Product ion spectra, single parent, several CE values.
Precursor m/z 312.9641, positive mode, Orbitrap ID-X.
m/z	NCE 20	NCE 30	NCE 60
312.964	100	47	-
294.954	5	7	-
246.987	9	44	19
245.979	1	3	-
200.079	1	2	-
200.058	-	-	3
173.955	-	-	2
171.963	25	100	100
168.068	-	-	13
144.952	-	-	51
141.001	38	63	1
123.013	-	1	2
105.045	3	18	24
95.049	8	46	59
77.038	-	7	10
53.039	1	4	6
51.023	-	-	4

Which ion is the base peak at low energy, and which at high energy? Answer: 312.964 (C11H10BrN2O2S+) and 171.963 (C5H5BrN2+), respectively.
Q: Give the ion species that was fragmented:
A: [M+H]+
Q: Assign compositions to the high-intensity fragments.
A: 171.963 C5H5BrN2+, 141.001 C6H5O2S+
Q: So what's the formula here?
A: C11H9BrN2O2S
Q: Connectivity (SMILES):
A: c1ccccc1S(=O)(=O)Nc1ccc(Br)cn1
